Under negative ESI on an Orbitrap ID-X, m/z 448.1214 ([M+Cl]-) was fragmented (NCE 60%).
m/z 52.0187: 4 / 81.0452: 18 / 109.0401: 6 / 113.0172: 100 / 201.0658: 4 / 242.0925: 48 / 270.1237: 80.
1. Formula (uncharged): C20H23N5O3S
2. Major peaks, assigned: 270.1237 C15H16N3O2-; 242.0925 C13H12N3O2-; 113.0172 C4H5N2S-; 109.0401 C5H5N2O-; 81.0452 C4H5N2-; 52.0187 C3H2N-
3. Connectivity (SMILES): Cc1csc(NC(=O)CN2CCC3(CC2)NC(=O)N(Cc2ccccc2)C3=O)n1
